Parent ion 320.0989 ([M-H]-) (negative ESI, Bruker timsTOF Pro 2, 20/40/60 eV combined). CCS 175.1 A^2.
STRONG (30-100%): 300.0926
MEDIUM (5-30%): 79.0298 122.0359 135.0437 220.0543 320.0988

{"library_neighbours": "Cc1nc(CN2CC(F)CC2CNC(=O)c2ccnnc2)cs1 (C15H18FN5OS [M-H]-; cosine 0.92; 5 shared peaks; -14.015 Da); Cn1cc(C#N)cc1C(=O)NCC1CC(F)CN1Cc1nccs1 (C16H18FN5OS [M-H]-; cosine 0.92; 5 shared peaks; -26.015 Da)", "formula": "C14H16FN5OS", "neutral_losses": "FH (hydrogen fluoride) to 300.0926", "smiles": "c1cc(C(=O)NCC2CC(F)CN2Cc2nccs2)cnn1"}
